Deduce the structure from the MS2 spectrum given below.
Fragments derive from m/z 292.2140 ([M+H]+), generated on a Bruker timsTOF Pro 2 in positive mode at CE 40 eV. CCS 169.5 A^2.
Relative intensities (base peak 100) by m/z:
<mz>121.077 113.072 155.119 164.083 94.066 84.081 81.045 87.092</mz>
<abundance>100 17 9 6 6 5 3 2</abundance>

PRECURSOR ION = C15H26N5O+
FRAGMENTS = 164.083 C8H10N3O+, 155.119 C8H15N2O+, 121.077 C7H9N2+, 113.072 C5H9N2O+, 94.066 C6H8N+
FORMULA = C15H25N5O
RDBE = 6
SMILES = C1(N(C)C)CN(C(=O)NC2CCCn3nccc32)CC1C
